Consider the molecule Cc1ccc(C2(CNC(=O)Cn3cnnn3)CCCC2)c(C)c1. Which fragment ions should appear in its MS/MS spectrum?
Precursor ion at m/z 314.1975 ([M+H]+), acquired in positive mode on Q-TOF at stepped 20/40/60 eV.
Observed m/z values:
above 30% of base peak: m/z 119.086
5-30%: m/z 100.051	91.055	81.071
below 5%: m/z 117.071	79.055	104.063	103.055	77.040	180.114	72.057
CCS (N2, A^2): 175.5
